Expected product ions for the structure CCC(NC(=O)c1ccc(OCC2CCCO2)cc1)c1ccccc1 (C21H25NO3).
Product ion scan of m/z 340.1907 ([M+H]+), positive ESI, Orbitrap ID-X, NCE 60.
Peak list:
- 43.018 <5>
- 57.070 <2>
- 67.054 <3>
- 85.064 <4>
- 91.054 <100>
- 95.049 <5>
- 119.085 <3>
- 121.028 <16>
- 138.054 <8>
